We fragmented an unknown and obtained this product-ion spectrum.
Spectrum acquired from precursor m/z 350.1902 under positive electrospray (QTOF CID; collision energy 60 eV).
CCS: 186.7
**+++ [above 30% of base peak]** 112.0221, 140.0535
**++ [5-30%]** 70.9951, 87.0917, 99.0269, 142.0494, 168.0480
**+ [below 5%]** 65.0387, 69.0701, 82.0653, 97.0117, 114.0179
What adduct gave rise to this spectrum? [M+H]+. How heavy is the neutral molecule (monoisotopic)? 349.1824. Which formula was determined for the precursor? C18H28N3O2S+. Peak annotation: 168.0480 C8H10NOS+, 140.0535 C7H10NS+, 112.0221 C5H6NS+. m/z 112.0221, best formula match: C5H6NS+. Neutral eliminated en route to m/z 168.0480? C10H18N2O. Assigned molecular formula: C18H27N3O2S. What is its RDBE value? 7. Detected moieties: amide, piperazine, thiazole. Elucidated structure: Cc1nc(CCCC(=O)N2CCN(C(=O)C3CCCC3)CC2)cs1.
